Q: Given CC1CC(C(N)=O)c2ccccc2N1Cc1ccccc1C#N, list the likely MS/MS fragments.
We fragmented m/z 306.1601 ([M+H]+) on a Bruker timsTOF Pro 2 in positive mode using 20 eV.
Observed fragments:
261.139 = 1000; 190.111 = 884; 306.160 = 305; 146.097 = 291; 219.093 = 169; 289.134 = 68; 175.087 = 34; 144.082 = 25
